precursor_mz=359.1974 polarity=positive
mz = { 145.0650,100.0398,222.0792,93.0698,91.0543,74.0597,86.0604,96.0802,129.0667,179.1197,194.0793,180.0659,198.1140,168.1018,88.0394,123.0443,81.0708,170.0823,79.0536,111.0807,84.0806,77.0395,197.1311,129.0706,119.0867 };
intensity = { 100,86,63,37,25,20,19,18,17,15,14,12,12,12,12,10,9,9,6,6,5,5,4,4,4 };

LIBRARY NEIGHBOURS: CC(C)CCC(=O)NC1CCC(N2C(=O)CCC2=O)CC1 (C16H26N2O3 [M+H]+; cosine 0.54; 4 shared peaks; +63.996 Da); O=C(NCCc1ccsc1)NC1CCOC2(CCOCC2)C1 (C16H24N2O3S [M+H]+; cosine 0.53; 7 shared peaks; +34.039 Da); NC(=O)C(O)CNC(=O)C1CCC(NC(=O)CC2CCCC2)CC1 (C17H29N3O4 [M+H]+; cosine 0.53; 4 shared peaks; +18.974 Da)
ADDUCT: [M+H]+
NEUTRAL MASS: 358.1893
CANDIDATE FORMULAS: C20H26N2O4 (+2.4 ppm), C10H25ClF2N10 (-5.3 ppm), C20H29ClF2O (+7.3 ppm), C13H31FN4O2S2 (+8.0 ppm), C17H28ClFN4O (-9.6 ppm); 54 CHNOPSFCl formulas within 10 ppm
FORMULA: C20H26N2O4
FRAGMENTS: 222.0792 C14H10N2O+, 145.0650 C10H9O+, 100.0398 C4H6NO2+, 96.0802 C6H10N+, 93.0698 C7H9+, 91.0543 C7H7+, 86.0604 C4H8NO+, 74.0597 C3H8NO+
NAME: N-[(2-methyl-1-benzofuran-3-yl)methyl]-3,7-dioxa-10-azaspiro[5.6]dodecane-10-carboxamide
SMILES: C12(CCOCC1)CCN(C(=O)NCc1c(C)oc3ccccc13)CCO2
INSTRUMENT: Bruker timsTOF Pro 2
COLLISION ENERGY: 40 eV
CCS: 187.2
